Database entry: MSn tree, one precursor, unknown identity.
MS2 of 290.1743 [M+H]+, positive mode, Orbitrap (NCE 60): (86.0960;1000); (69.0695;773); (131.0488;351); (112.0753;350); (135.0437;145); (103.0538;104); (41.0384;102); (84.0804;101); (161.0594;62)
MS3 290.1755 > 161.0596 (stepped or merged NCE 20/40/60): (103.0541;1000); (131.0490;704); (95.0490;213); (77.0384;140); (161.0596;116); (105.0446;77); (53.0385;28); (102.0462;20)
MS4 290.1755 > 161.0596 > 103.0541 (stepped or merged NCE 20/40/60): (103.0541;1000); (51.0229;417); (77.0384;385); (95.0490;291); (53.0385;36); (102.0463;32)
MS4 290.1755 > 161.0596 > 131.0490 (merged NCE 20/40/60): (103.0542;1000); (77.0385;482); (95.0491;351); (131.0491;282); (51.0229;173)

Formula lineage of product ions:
C17H24NO3+ -(C7H15NO)-> C10H9O2+ -(C2H2O2)-> C8H7+
C17H24NO3+ -(C7H15NO)-> C10H9O2+ -(CH2O)-> C9H7O+
FORMULA: C17H23NO3
NAME: Tetrahydropiperine
SMILES: c1cc(CCCCC(=O)N2CCCCC2)cc2c1OCO2
REPORTED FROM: Piper tuberculatum, Piper swartzianum and 1 more
